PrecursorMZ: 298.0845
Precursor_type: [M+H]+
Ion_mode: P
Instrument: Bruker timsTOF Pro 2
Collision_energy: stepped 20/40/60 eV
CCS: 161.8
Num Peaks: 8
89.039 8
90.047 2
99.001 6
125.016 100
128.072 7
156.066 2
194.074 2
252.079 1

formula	C14H16ClNO4
name	1-{2-[(2-chlorophenyl)methoxy]acetamido}cyclobutane-1-carboxylic acid
smiles	O=C(COCc1ccccc1Cl)NC1(C(=O)O)CCC1
